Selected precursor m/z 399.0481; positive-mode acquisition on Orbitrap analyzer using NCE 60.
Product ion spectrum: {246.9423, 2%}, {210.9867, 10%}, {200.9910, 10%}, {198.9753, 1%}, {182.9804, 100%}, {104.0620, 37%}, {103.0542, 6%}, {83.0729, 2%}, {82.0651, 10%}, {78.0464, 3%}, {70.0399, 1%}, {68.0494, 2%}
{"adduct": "[M+H]+", "formula": "C15H19BrN4O2S", "smiles": "Cc1cc(Br)cc(C)c1S(=O)(=O)N1CCCC(n2cncn2)C1"}
